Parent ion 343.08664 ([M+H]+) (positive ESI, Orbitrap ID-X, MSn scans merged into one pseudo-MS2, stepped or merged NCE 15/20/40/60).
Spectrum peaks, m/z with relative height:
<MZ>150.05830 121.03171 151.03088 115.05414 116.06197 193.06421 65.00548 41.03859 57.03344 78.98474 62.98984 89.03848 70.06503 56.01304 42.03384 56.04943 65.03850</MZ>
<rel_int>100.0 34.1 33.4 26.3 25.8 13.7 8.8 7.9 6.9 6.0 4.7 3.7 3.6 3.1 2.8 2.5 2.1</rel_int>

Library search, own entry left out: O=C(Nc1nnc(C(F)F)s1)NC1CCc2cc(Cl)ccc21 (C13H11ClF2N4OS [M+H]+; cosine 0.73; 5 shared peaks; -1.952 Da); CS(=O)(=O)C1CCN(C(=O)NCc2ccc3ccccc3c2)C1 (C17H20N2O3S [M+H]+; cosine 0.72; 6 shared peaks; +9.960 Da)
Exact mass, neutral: 342.0805
Possible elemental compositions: C15H16ClFN2O4 (+3.2 ppm), C15H19ClN2O3S (-3.3 ppm), C11H15ClN8OS (+4.6 ppm); 50 CHNOPSFCl formulas within 5 ppm
Molecular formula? C15H19ClN2O3S
Peak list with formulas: 151.03088 C9H8Cl+; 150.05830 C5H12NO2S+; 121.03171 C4H9O2S+; 116.06197 C9H8+; 115.05414 C9H7+
Which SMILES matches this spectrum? C1(NC(=O)N2CCCS(=O)(=O)CC2)CCc2c(Cl)cccc21
